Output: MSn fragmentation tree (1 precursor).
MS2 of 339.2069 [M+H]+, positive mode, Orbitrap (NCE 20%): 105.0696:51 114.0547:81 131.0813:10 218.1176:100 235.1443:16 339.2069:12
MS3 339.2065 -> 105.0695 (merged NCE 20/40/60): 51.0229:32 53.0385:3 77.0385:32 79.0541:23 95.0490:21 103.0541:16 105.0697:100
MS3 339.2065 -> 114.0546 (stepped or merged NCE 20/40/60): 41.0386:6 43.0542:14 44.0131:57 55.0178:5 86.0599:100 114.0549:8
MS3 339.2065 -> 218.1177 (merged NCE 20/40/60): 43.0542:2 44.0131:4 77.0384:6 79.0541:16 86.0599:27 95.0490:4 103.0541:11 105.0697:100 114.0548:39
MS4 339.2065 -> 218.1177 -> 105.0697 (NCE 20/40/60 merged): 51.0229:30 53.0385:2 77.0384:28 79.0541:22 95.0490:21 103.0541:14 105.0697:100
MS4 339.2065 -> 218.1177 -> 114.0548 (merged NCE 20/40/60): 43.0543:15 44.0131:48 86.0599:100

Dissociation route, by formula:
C21H27N2O2+ -(C13H18N2O2)-> C8H9+
C21H27N2O2+ -(C16H19N)-> C5H8NO2+
C21H27N2O2+ -(C8H11N)-> C13H16NO2+ -(C5H7NO2)-> C8H9+
C21H27N2O2+ -(C8H11N)-> C13H16NO2+ -(C8H8)-> C5H8NO2+
1. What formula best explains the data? C21H26N2O2
2. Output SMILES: c1(C(C)NC(=O)CCCC(=O)NC(C)c2ccccc2)ccccc1
3. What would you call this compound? N,N'-bis(1-phenylethyl)pentanediamide
